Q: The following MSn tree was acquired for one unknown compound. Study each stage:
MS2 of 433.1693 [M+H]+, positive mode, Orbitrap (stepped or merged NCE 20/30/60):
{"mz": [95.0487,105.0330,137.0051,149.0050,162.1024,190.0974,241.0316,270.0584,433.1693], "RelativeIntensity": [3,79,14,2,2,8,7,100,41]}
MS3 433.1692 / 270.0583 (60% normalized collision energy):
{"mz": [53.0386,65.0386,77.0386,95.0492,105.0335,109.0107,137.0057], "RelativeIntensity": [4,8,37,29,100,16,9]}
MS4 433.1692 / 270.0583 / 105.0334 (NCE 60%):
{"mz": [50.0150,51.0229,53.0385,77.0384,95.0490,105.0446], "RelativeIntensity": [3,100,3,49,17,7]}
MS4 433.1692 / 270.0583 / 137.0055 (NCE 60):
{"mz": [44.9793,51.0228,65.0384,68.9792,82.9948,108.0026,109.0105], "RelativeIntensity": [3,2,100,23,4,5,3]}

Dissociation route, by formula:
C24H25N4O2S+, minus C9H13N3 gives C15H12NO2S+, minus C8H7NOS gives C7H5O+
C24H25N4O2S+, minus C9H13N3 gives C15H12NO2S+, minus C8H7NO gives C7H5OS+
- Determine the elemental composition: C24H24N4O2S
- Which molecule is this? 1-{5-BENZOYL-4H,5H,6H,7H-THIENO[3,2-C]PYRIDINE-2-CARBONYL}-4-(PYRIDIN-2-YL)PIPERAZINE
- Predicted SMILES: O=C(c1ccccc1)N1CCc2sc(C(=O)N3CCN(c4ccccn4)CC3)cc2C1
